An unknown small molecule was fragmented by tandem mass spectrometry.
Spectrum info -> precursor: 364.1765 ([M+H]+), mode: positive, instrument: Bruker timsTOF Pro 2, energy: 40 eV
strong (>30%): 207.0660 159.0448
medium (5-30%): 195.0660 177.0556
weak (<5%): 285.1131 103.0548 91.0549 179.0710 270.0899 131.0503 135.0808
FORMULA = C19H25NO6
SMILES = CCONC(=O)CCC(C)=CCc1c(O)c2c(c(C)c1OC)COC2=O
